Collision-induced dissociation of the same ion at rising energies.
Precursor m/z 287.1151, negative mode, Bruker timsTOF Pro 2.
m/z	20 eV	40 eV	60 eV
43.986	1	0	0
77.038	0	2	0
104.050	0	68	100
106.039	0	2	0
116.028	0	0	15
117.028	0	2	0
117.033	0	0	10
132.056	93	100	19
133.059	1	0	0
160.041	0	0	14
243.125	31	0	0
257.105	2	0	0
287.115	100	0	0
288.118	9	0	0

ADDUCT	[M-H]-
FRAGMENTS	243.125 C13H15N4O-; 132.056 C7H6N3-
FORMULA	C14H16N4O3
NAME	3-methyl-1-{2-methylpyrazolo[1,5-a]pyrimidine-3-carbonyl}pyrrolidine-3-carboxylic acid
SMILES	Cc1nn2cccnc2c1C(=O)N1CCC(C)(C(=O)O)C1
